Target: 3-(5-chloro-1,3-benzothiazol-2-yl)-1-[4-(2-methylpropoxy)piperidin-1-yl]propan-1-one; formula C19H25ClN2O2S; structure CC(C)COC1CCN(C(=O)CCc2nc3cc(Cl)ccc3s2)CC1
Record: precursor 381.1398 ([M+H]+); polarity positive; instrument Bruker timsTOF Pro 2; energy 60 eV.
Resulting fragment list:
strong (>30%): 181.983 [C8H5ClNS+] 195.999 [C9H7ClNS+]
medium (5-30%): 142.972 223.994 [C10H7ClNOS+]
Ion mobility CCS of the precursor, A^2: 198.8
